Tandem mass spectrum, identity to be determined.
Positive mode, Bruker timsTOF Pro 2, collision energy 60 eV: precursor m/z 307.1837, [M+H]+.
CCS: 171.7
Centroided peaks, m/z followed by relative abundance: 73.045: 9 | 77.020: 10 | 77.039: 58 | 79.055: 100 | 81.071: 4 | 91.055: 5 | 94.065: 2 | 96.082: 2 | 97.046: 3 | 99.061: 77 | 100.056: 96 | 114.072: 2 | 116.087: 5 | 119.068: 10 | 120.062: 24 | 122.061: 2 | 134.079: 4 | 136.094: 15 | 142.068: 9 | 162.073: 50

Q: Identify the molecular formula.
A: C14H24F2N2O3
Q: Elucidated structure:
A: O=C(NCCC1(O)CCOCC1)N1CCC(C(F)F)CC1
